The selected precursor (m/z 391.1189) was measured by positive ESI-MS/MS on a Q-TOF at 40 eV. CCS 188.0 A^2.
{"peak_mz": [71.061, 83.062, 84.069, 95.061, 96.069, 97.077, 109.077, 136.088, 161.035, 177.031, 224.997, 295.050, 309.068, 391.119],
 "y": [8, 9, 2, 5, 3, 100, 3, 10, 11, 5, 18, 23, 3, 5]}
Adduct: [M+H]+
Candidate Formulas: C24H14N4O2 (-0.1 ppm), C16H18N6O4S (+1.5 ppm), C11H18F4N6O3S (+4.9 ppm), C12H18N6O9 (-4.9 ppm), C12H24ClFN4O5S (-6.1 ppm); 165 CHNOPSFCl formulas within 10 ppm
Formula: C16H18N6O4S
Groups: secondary amine, sulfonamide, benzene ring, piperazine, imidazole, pyrimidine
Smiles: O=S(=O)(c1ccc2[nH]c(=O)[nH]c(=O)c2c1)N1CCNCC1c1nccn1C
